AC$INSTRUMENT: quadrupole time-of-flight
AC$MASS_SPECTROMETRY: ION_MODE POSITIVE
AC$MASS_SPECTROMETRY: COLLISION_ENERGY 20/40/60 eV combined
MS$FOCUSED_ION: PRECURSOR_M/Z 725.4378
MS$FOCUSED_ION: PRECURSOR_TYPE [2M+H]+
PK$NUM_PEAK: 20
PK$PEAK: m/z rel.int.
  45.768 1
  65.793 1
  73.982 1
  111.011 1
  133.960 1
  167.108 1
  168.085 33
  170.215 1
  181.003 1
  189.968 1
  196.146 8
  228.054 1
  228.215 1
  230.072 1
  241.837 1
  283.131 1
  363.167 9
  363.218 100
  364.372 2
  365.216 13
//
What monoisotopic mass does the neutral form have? 362.2140. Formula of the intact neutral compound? C19H30N4OS. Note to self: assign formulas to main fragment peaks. 196.146 C10H18N3O+; 168.085 C9H14NS+. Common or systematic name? 1-(butan-2-yl)-N,5-dimethyl-N-{1-[4-methyl-2-(propan-2-yl)-1,3-thiazol-5-yl]ethyl}-1H-pyrazole-3-carboxamide. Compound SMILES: CCC(C)n1nc(C(=O)N(C)C(C)c2sc(C(C)C)nc2C)cc1C.
